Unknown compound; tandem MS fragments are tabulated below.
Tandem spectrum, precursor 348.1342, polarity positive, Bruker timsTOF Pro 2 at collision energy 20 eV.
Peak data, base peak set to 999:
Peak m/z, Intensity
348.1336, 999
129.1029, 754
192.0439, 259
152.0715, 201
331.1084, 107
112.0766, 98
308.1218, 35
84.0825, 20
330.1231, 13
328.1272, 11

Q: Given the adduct [M+H]+, what is the neutral mass? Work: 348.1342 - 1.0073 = 347.1269 Da.
Formula: C15H17F4N3O2, +3.6 ppm, RDBE 7 (one of 74 candidates at 10 ppm).
So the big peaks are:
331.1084 C15H15F4N2O2+, loss of ammonia (H3N)
308.1218 C15H16F2N3O2+, loss of F2H2
152.0715 C8H10NO2+, loss of C7H8F4N2
129.1029 C6H13N2O+, loss of C9H5F4NO
112.0766 C6H10NO+, loss of C9H8F4N2O
Suggested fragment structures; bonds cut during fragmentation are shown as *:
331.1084 *C(=O)C1CCCN(C(=O)CNc2ccc(F)c(C(F)(F)F)c2)C1
152.0715 *CC(=O)N1CCCC(C(*)=O)C1
129.1029 *N1CCCC(C(N)=O)C1
Verdict: 1-(2-{[4-fluoro-3-(trifluoromethyl)phenyl]amino}acetyl)piperidine-3-carboxamide, formula C15H17F4N3O2, SMILES NC(=O)C1CCCN(C(=O)CNc2ccc(F)c(C(F)(F)F)c2)C1.
